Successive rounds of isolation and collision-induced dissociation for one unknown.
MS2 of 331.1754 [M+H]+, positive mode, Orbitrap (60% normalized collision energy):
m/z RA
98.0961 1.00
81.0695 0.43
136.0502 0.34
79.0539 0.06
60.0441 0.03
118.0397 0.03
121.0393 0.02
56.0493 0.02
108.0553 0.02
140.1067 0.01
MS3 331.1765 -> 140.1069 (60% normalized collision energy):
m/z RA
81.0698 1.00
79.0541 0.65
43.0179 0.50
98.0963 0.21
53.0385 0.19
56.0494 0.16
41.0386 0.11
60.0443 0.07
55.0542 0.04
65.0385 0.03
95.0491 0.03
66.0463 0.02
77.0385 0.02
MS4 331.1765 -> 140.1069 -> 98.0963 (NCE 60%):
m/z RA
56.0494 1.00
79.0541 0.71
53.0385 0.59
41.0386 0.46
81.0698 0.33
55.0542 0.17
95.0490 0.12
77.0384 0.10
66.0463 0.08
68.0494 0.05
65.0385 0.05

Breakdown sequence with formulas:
C17H23N4O3+ -(C9H9N3O2)-> C8H14NO+ -(C2H2O)-> C6H12N+
Q: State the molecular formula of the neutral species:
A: C17H22N4O3
Q: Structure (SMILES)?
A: CCOc1ncccc1-c1noc(C(NC(C)=O)C2CCCC2)n1
